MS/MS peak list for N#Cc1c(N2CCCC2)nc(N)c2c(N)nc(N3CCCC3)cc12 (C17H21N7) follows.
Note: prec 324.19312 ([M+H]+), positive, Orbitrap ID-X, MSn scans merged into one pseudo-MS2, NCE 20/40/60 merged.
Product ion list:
324.19347/100
322.17869/5
307.16730/7
290.14110/5
282.14689/24
255.13561/5
253.12000/14
240.09956/17
238.10905/10
236.09361/5
211.07303/5
209.08254/5
184.06200/4
130.04001/5
72.08060/9
70.06500/8
